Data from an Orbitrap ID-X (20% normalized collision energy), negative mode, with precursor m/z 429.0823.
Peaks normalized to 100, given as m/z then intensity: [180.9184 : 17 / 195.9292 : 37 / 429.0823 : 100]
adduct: [M-H]-
neutral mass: 430.0900
candidate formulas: C17H22F4O4S2 (0.0 ppm), C17H23ClN4O3S2 (-1.0 ppm), C19H18ClF3N2O4 (-2.7 ppm); 156 CHNOPSFCl formulas within 5 ppm
formula: C17H23ClN4O3S2
precursor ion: C17H22ClN4O3S2-
groups: amide; sulfonamide; piperidine; thiophene; pyrazole; aryl chloride
smiles: Cc1cc(NC(=O)C2CCN(S(=O)(=O)c3ccc(Cl)s3)CC2)n(C(C)C)n1
